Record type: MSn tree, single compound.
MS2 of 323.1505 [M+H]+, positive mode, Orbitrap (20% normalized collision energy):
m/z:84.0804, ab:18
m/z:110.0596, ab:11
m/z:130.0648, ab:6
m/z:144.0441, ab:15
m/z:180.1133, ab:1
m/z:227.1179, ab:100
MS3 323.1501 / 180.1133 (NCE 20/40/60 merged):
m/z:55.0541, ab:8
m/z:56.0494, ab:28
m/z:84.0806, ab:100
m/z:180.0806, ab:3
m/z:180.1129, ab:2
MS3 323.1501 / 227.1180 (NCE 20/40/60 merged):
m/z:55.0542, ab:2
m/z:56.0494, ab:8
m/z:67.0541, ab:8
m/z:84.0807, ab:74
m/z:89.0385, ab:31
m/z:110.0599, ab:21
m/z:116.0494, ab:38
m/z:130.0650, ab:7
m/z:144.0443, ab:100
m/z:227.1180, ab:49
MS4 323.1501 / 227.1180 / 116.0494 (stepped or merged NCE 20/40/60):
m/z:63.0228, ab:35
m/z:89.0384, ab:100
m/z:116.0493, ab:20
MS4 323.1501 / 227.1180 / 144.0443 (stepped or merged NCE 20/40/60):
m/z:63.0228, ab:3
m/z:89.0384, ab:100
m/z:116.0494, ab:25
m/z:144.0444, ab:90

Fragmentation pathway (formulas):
C18H19N4O2+, minus C9H5NO gives C9H14N3O+
C18H19N4O2+, minus C4H4N2O gives C14H15N2O+, minus C6H9NO gives C8H6N+
C18H19N4O2+, minus C4H4N2O gives C14H15N2O+, minus C5H9N gives C9H6NO+
Question: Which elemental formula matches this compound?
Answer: C18H18N4O2
Question: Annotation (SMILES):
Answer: O=C(c1cc2ccccc2[nH]1)N1CCCC(Oc2cnccn2)C1
